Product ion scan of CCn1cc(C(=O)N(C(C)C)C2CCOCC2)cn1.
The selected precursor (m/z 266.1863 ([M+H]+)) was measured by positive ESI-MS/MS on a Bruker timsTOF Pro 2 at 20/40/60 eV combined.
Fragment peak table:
(95.0242 472)
(122.0718 26)
(123.0558 1000)
(140.0824 21)
(182.1295 69)
(266.1872 78)
